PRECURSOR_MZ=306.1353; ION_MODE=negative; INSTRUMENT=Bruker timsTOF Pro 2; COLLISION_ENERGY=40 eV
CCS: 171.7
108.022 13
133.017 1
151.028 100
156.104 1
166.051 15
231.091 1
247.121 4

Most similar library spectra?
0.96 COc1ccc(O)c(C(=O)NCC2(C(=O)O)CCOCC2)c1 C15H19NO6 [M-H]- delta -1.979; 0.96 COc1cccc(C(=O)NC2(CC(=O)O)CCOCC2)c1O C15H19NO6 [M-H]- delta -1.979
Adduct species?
[M-H]-
Mass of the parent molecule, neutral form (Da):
307.1420
Write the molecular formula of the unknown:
C16H21NO5
Assigned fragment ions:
166.051 C8H8NO3-, 151.028 C7H5NO3-, 108.022 C6H4O2-
Annotated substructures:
carboxylic acid; amide; phenol; methoxy; benzene ring
Structure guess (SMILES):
COc1cccc(C(=O)NC2(CC(=O)O)CCCCC2)c1O
